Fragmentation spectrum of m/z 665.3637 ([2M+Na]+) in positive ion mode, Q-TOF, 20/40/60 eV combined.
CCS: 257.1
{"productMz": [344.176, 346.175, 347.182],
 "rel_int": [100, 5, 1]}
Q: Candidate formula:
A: C17H27N3OS
